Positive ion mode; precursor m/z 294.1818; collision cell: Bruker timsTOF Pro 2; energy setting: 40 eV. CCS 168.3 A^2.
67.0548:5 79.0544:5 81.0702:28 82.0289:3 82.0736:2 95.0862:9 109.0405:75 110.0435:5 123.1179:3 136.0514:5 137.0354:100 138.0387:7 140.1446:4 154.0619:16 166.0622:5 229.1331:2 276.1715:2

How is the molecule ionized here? [M+H]+. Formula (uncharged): C15H23N3O3. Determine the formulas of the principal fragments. 166.0622 C7H8N3O2+, 154.0619 C6H8N3O2+, 137.0354 C6H5N2O2+, 136.0514 C6H6N3O+, 109.0405 C5H5N2O+, 95.0862 C7H11+, 81.0702 C6H9+, 79.0544 C6H7+. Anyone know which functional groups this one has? amide; alcohol; methoxy; pyrimidine. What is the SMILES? COc1cnc(C(=O)NCC2(CCO)CCCCC2)nc1.
